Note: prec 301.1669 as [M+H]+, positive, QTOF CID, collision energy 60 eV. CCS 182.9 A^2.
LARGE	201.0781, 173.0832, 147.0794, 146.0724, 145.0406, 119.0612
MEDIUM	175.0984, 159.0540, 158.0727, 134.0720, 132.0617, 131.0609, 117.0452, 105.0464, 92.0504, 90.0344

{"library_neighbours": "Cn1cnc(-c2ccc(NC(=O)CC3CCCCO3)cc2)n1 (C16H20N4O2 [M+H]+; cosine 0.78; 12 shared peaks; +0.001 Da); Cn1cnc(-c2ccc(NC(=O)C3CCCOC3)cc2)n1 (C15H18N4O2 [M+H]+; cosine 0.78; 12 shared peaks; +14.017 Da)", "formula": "C16H20N4O2", "smiles": "CCC1OCCC1C(=O)Nc1ccc(-c2ncn(C)n2)cc1", "name": "rac-(2R,3S)-2-ethyl-N-[4-(1-methyl-1H-1,2,4-triazol-3-yl)phenyl]oxolane-3-carboxamide"}
